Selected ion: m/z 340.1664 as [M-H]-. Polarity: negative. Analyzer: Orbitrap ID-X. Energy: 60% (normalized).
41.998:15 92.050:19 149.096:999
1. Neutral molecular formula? C19H23N3O3
2. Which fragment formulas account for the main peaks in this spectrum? 149.096 C10H13O-
3. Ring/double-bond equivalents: 10
4. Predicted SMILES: Cc1ccc(C(C)C)c(OCC(=O)NNC(=O)Nc2ccccc2)c1
